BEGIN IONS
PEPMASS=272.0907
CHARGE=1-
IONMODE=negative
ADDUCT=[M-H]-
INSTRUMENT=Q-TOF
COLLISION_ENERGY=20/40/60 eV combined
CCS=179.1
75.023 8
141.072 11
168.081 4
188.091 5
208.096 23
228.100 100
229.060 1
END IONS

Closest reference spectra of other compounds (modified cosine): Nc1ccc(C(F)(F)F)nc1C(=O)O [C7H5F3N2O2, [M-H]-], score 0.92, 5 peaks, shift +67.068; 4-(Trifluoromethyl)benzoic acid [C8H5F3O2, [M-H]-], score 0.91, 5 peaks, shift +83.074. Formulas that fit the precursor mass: C13H14F3NO2 (+1.1 ppm), C8H12FN7O3 (-2.2 ppm), C8H15ClF3N5 (+4.3 ppm), C10H15N3O6 (+6.9 ppm), C15H15NO4 (-7.8 ppm); 26 CHNOPSFCl formulas within 10 ppm. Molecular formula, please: C13H14F3NO2. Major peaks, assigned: 228.100 C12H13F3N-, 75.023 C6H3-. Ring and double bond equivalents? 6. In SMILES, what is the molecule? C(=O)(O)c1ccc(CN2CCC(F)(F)CC2)cc1F.
